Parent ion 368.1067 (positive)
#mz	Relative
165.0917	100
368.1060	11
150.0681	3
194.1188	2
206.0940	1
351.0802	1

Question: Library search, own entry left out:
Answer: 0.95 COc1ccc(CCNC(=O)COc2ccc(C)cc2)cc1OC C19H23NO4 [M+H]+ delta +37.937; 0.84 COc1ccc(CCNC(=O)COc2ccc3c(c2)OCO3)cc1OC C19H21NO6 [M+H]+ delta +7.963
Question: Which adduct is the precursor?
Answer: [M+H]+
Question: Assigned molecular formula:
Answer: C18H19ClFNO4
Question: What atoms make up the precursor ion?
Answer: C18H20ClFNO4+
Question: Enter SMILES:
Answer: COc1ccc(CCNC(=O)COc2ccc(F)c(Cl)c2)cc1OC
Question: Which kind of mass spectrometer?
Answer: Bruker timsTOF Pro 2
Question: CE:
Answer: 20 eV
Question: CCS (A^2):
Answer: 187.3
